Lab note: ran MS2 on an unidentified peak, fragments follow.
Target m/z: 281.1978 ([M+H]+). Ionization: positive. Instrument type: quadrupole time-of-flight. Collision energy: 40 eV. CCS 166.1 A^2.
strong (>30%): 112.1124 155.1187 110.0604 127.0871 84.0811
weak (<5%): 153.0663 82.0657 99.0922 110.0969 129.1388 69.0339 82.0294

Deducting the [M+H]+ adduct from the precursor gives 281.1978 - 1.0073 = 280.1905 Da.
The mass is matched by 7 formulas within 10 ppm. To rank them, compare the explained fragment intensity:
C14H24N4O2 +2.1 ppm, 100%
C11H25FN4O3 -1.9 ppm, 39%
C9H25ClN8 +5.2 ppm, 39%
m/z 155.1187 fits C14H24N4O2 (as C8H15N2O+) and rules out C9H25ClN8.
Going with C14H24N4O2 here - most fragments fit it, +2.1 ppm off, RDBE 5.
Explained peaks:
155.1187 C8H15N2O+, loss of C6H10N2O
127.0871 C6H11N2O+, loss of C8H14N2O
112.1124 C7H14N+, loss of C7H11N3O2
110.0604 C6H8NO+, loss of C8H17N3O
84.0811 C5H10N+, loss of C9H15N3O2
Product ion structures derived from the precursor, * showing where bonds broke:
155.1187 *C(=O)NCC1CCCN1CC
127.0871 *NCc1nc(C)c(C)o1
112.1124 *CC1CCCN1CC
110.0604 *Cc1nc(C)c(C)o1
Our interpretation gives 1-[(4,5-dimethyl-1,3-oxazol-2-yl)methyl]-3-[(1-ethylpyrrolidin-2-yl)methyl]urea (C14H24N4O2): CCN1CCCC1CNC(=O)NCc1nc(C)c(C)o1
